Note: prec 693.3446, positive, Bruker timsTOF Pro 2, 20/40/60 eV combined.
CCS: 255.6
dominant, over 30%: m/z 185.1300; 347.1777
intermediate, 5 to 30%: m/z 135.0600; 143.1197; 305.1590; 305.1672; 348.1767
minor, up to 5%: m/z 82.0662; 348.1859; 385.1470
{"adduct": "[2M+H]+", "formula": "C19H23FN2O3", "fragments": "185.1300 C9H17N2O2+, 143.1197 C7H15N2O+, 135.0600 C9H8F+, 82.0662 C5H8N+", "smiles": "C(=Cc1ccccc1F)CC(=O)N1CCC2OCCN(C(C)=O)C2C1"}
